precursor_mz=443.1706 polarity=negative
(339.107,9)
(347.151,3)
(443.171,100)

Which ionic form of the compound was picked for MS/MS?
[M-H]-
Candidate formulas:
C23H23F3N4O2 (+1.3 ppm), C20H39Cl2O2PS (-1.5 ppm), C13H24F4N10OS (-2.8 ppm), C19H31F3O6S (-3.3 ppm), C17H25F5N4O4 (-3.9 ppm); 102 CHNOPSFCl formulas within 5 ppm
Formula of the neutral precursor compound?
C23H23F3N4O2
What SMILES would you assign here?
COc1ccc(C2CC(C(F)(F)F)n3ncc(C(=O)NCCc4ccccc4)c3N2)cc1
MS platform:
Orbitrap ID-X
Collision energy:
NCE 20%
